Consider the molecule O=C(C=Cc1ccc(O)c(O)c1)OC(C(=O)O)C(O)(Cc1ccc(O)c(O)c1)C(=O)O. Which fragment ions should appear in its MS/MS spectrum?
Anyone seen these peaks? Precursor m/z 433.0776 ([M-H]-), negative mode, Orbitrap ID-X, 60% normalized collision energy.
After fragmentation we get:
Peak m/z       rel_int [%]    assignment
72.993         21             C2HO3-
109.029        47             C6H5O2-
122.037        5              C7H6O2-
123.045        60             C7H7O2-
135.045        100            C8H7O2-
151.040        11             C8H7O3-
163.040        11             C9H7O3-
173.024        8              C10H5O3-
179.035        11             C9H7O4-
181.050        12             C9H9O4-
189.019        11             C10H5O4-
191.034        19             C10H7O4-
